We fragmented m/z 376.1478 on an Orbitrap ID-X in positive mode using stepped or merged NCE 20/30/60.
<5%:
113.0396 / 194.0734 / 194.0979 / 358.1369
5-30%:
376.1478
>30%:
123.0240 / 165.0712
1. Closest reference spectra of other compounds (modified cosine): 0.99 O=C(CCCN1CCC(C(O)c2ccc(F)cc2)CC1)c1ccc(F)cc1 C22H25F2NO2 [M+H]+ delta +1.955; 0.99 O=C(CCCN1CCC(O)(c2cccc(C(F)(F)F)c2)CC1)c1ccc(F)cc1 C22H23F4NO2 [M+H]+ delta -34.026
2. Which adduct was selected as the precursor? [M+H]+
3. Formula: C21H23ClFNO2
4. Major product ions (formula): 165.0712 C10H10FO+, 123.0240 C7H4FO+
5. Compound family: Carbonyl compounds
6. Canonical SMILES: O=C(CCCN1CCC(O)(c2ccc(Cl)cc2)CC1)c1ccc(F)cc1
7. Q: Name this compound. haloperidol
